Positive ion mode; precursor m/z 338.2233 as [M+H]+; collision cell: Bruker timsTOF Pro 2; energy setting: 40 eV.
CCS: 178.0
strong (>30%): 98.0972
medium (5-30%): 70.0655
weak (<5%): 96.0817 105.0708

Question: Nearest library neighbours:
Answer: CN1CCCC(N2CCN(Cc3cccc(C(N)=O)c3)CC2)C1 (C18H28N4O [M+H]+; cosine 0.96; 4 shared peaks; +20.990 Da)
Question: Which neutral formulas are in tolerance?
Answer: C18H28FN3O2 (-1.6 ppm), C21H27N3O (+1.8 ppm), C19H32NO2P (-3.1 ppm), C13H31N5O3S (+3.7 ppm); 17 CHNOPSFCl formulas within 10 ppm
Question: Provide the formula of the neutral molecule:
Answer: C21H27N3O
Question: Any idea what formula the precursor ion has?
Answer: C21H28N3O+
Question: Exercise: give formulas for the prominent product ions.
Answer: 98.0972 C6H12N+; 96.0817 C6H10N+; 70.0655 C4H8N+
Question: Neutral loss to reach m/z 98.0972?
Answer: C15H16N2O
Question: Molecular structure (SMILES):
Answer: C(C(=O)Nc1ccccc1NC1CCN(C)CC1)c1ccc(C)cc1
Question: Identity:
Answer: 2-(4-methylphenyl)-N-{2-[(1-methylpiperidin-4-yl)amino]phenyl}acetamide
